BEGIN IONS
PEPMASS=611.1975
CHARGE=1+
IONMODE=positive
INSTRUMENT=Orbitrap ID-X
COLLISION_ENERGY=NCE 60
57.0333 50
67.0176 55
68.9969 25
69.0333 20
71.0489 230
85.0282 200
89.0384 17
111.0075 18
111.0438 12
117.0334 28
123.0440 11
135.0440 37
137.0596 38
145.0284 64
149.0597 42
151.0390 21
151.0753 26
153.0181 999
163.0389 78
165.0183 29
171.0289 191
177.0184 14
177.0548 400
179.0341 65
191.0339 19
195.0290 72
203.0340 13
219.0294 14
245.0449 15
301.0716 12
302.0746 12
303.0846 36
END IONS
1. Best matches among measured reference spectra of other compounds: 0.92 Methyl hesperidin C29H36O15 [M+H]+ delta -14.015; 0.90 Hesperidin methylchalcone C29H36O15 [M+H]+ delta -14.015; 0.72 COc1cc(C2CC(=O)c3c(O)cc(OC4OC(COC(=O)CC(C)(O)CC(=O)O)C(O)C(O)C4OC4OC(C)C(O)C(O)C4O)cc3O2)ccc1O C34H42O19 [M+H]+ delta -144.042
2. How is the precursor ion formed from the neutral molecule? [M+H]+
3. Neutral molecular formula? C28H34O15
4. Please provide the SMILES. COc1ccc(C2CC(=O)c3c(O)cc(OC4OC(CO)C(O)C(O)C4OC4OC(C)C(O)C(O)C4O)cc3O2)cc1O
5. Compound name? Neohesperidin
6. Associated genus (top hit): Citrus
